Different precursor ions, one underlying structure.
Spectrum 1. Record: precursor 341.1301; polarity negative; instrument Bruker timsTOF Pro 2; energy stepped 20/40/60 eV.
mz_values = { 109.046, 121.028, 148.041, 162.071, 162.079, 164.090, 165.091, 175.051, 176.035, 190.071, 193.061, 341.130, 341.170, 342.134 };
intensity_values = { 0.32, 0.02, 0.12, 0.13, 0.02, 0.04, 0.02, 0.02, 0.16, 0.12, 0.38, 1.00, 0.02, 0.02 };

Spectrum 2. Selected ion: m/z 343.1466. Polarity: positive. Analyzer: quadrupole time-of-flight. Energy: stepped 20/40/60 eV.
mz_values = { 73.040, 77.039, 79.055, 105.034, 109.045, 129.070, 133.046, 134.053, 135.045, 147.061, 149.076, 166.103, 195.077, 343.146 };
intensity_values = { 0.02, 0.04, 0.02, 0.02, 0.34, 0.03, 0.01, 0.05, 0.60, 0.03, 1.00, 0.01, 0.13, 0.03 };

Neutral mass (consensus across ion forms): 342.1374 from 341.1301 as [M-H]-; 342.1393 from 343.1466 as [M+H]+
Composition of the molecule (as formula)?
C19H19FN2O3
What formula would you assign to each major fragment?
from the [M+H]+ precursor, 195.077 C9H11N2O3+, 149.076 C10H10F+, 135.045 C8H7O2+, 134.053 C9H7F+, 109.045 C7H6F+
What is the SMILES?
O=C(NCc1ccc2c(c1)OCO2)NC1CCCc2cc(F)ccc21
